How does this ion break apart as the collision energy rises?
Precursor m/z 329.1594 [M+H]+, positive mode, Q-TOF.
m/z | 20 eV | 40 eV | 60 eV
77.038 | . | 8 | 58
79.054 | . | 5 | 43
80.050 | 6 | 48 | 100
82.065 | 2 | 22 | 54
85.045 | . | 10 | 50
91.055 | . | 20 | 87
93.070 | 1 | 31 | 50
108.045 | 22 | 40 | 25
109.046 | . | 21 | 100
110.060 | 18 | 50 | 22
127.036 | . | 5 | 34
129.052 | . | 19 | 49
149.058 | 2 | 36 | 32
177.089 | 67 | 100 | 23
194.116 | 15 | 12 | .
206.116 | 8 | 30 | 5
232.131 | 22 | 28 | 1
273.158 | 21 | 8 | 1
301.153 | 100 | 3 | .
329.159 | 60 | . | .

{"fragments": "194.116 C9H15F3N+; 177.089 C9H12F3+; 149.058 C7H8F3+; 127.036 C7H5F2+; 110.060 C6H8NO+; 108.045 C6H6NO+; 93.070 C7H9+; 91.055 C7H7+", "formula": "C15H19F3N4O", "smiles": "C=CCn1cc(C(=O)N2C3CCC2CC(CC(F)(F)F)C3)nn1", "name": "8-[1-(prop-2-en-1-yl)-1H-1,2,3-triazole-4-carbonyl]-3-(2,2,2-trifluoroethyl)-8-azabicyclo[3.2.1]octane"}
